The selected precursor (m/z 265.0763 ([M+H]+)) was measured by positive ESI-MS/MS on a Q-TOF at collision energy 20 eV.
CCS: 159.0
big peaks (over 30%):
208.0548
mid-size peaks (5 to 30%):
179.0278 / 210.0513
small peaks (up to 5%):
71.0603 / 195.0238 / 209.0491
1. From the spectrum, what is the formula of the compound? C11H12N4O2S
2. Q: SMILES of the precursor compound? CNC(=O)N(C)C(=O)c1cnc2snc(C)c2c1
